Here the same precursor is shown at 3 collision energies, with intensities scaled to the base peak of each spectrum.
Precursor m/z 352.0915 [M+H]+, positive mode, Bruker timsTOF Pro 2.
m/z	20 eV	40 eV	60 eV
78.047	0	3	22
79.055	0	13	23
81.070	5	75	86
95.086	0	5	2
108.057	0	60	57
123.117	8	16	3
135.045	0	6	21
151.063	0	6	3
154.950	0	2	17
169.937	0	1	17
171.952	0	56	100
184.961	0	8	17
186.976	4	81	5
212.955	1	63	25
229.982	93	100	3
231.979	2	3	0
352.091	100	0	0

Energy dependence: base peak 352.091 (C17H23BrNO2+) at low CE -> 171.952 (C6H5BrO+) at high CE.
- Molecular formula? C17H22BrNO2
- What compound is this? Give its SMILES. c1cc(OC)cc(C(=O)NC(C)C2CC3CCC2C3)c1Br
